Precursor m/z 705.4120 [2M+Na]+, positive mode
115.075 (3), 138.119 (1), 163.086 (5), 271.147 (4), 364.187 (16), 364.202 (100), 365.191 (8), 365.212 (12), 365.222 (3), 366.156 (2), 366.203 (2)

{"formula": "C20H27N3O2", "groups": "urea, benzene ring", "smiles": "Cc1noc(C)c1CN(C)C(=O)NC(C)c1ccc2c(c1)CCCC2", "instrument": "Bruker timsTOF Pro 2", "collision_energy": "stepped 20/40/60 eV"}
